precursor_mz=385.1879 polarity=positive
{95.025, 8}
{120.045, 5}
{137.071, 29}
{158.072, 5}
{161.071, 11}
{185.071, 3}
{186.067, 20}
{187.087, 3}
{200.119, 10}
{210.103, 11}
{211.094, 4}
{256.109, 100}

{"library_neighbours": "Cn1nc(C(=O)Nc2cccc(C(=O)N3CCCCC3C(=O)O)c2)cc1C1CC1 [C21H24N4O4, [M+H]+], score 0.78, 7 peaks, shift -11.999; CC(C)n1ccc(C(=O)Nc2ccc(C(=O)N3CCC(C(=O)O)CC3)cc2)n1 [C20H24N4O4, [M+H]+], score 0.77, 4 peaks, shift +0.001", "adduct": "[M+H]+", "neutral_mass": "384.1798", "formula": "C20H24N4O4", "precursor_ion": "C20H25N4O4+", "fragments": "256.109 C14H14N3O2+; 186.067 C10H8N3O+; 137.071 C7H9N2O+", "rdbe": "11", "smiles": "CC(C)n1ccc(C(=O)Nc2cccc(C(=O)N3CCCCC3C(=O)O)c2)n1", "instrument": "Bruker timsTOF Pro 2", "collision_energy": "40 eV", "ccs": "201.3"}
